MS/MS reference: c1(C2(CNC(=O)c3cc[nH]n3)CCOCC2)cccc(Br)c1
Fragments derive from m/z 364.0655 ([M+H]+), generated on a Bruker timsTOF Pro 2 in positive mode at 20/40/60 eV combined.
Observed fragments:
strong (>30%): 95.0250 168.9654 364.0663
medium (5-30%): 112.0513 124.0510 128.0626 129.0703 130.0775 141.0708 143.0867 156.0938 235.0123
weak (<5%): 144.0936 182.9809 206.9813 223.0121
